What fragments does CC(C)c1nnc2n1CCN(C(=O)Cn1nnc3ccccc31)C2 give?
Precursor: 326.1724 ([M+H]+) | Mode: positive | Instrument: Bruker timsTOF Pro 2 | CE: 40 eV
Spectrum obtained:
> 104.050 0.02
> 112.087 0.02
> 124.087 0.08
> 125.095 0.05
> 130.065 0.02
> 138.103 0.11
> 146.060 0.03
> 151.098 0.02
> 165.114 1.00
> 167.127 0.03
> 179.130 0.02
> 187.087 0.03
> 193.109 0.03
> 227.128 0.03
Ion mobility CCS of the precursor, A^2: 171.2
